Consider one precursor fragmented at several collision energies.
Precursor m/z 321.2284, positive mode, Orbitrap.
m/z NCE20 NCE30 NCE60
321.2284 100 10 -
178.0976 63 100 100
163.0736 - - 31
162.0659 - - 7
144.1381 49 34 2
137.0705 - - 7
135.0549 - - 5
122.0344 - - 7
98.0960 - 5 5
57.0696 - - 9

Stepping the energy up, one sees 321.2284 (C17H29N4O2+) lose its lead to 178.0976 (C9H12N3O+).
Q: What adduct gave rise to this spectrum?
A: [M+H]+
Q: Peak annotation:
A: 178.0976 C9H12N3O+; 163.0736 C8H9N3O+; 144.1381 C8H18NO+
Q: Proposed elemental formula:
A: C17H28N4O2
Q: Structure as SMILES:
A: CCOCC1CCCN(C(=O)Nc2cnc(C(C)(C)C)nc2)C1
